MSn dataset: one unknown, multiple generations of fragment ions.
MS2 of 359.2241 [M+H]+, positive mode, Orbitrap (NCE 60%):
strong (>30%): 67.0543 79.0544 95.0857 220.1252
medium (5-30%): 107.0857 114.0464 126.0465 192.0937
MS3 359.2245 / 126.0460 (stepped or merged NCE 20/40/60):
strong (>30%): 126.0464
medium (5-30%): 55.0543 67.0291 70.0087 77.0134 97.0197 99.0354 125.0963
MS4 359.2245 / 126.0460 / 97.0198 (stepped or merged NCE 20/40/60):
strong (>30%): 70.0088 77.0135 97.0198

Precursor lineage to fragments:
C20H28FN4O+, minus C15H23NO gives C5H5FN3+, minus CH3N gives C4H2FN2+
- Determine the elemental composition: C20H27FN4O
- Structure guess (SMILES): O=C(NC12CCCC1N(c1cc(F)ncn1)CCC2)C1CC2CCCC21
